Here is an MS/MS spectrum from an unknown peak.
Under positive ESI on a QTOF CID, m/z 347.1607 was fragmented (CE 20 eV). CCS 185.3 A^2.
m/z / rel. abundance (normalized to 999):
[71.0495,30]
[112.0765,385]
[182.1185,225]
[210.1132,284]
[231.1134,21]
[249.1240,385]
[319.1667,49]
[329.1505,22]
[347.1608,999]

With [M+H]+ as the ion type, we get M = 347.1607 - 1.0073 = 346.1534.
There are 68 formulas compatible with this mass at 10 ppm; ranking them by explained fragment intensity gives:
C11H22N8O3S -0.4 ppm, 100%
C18H22N2O5 +1.6 ppm, 100%
C13H23ClN6O3 +4.1 ppm, 100%
C12H23N6O4P +4.6 ppm, 100%
C11H19FN8O4 +6.0 ppm, 100%
Tie-break: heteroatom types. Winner C18H22N2O5 (+1.6 ppm, RDBE 9); runner-up C11H22N8O3S needs more element kinds.
Breaking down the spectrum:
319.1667 C17H23N2O4+, loss of carbon monoxide (CO)
249.1240 C13H17N2O3+, loss of C5H6O2
210.1132 C11H16NO3+, loss of C7H7NO2
182.1185 C10H16NO2+, loss of C8H7NO3
112.0765 C6H10NO+, loss of C12H13NO4
Assign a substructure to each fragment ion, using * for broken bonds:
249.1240 *N1CCC(C(=O)Nc2ccc3c(c2)OCO3)CC1
210.1132 *C(=O)C1CCN(C(=O)C2CCCO2)CC1
182.1185 *C1CCN(C(=O)C2CCCO2)CC1
This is N-(1,3-dioxaindan-5-yl)-1-(oxolane-2-carbonyl)piperidine-4-carboxamide (C18H22N2O5): O=C(Nc1ccc2c(c1)OCO2)C1CCN(C(=O)C2CCCO2)CC1
